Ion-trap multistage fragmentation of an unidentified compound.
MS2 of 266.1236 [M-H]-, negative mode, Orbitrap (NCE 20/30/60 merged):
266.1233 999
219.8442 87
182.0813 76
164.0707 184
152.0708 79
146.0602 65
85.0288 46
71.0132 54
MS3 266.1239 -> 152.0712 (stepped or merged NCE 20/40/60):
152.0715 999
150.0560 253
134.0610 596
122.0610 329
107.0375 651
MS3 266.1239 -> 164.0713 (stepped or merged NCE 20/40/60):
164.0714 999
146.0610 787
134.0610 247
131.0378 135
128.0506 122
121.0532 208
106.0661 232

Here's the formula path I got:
C10H20NO7- -(C2H10O5)-> C8H10NO2-
Question: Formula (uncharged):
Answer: C10H21NO7
Question: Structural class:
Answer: Organic oxygen compounds > Organooxygen compounds > Alcohols and polyols
Question: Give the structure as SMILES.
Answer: OCC(CO)NC1CC(O)(CO)C(O)C(O)C1O
Question: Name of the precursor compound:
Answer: voglibose
